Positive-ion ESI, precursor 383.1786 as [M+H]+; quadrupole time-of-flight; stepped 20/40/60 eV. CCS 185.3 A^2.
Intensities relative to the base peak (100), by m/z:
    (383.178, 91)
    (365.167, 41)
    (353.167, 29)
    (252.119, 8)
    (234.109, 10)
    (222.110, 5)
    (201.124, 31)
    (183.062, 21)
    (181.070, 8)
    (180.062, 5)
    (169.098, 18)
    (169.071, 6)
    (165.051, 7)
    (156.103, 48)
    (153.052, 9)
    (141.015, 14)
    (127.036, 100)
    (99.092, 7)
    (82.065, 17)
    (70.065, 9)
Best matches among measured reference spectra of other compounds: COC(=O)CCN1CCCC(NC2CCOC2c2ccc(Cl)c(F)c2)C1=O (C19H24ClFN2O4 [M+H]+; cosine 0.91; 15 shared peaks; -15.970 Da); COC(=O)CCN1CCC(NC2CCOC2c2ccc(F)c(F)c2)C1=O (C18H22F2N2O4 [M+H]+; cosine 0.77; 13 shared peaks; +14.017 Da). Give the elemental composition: C19H24F2N2O4. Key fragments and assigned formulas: 365.167 C19H23F2N2O3+, 353.167 C18H23F2N2O3+, 201.124 C9H17N2O3+, 183.062 C10H9F2O+, 169.098 C8H13N2O2+, 156.103 C8H14NO2+, 127.036 C7H5F2+, 82.065 C5H8N+. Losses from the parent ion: H2O (water) to 365.167; CH2O (formaldehyde) to 353.167. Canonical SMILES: COC(=O)CCN1CCCC(NC2CCOC2c2ccc(F)c(F)c2)C1=O.
